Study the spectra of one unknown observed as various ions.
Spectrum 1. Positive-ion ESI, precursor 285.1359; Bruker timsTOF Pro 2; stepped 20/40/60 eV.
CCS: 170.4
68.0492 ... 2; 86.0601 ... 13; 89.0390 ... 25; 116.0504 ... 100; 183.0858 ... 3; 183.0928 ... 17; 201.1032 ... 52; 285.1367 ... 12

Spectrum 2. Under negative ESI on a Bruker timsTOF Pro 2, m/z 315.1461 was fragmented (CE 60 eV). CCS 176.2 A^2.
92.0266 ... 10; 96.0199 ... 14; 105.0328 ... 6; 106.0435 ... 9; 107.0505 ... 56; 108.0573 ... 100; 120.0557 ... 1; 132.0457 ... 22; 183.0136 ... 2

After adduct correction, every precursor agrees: 316.1548 from 285.1359 as [M+H-CH3OH]+; 316.1534 from 315.1461 as [M-H]-.
Formula: C16H20N4O3
Fragments: from the [M+H-CH3OH]+ precursor, 116.0504 C8H6N+; 89.0390 C7H5+; 86.0601 C4H8NO+
Smiles: COc1cc(C)ccc1C(=O)NCC1CCOC1c1ncn[nH]1
Name: 2-methoxy-4-methyl-N-{[(2S,3S)-2-(1H-1,2,4-triazol-5-yl)oxolan-3-yl]methyl}benzamide
